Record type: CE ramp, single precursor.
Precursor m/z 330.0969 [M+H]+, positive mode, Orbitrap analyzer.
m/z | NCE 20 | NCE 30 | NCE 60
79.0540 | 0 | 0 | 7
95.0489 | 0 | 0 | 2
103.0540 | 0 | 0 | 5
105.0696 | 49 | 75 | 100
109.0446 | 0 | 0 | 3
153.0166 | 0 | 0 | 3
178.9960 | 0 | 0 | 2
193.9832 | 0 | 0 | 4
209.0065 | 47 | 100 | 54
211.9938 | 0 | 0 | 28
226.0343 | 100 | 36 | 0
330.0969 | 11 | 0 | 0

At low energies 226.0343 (C10H9FNO2S+) dominates the spectrum; 105.0696 (C8H9+) does so at high energies.
{"fragments": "226.0343 C10H9FNO2S+; 209.0065 C10H6FO2S+; 105.0696 C8H9+", "formula": "C18H16FNO2S", "name": "4-fluoro-3-methoxy-N-(1-phenylethyl)-1-benzothiophene-2-carboxamide", "smiles": "COc1c(C(=O)NC(C)c2ccccc2)sc2cccc(F)c12"}
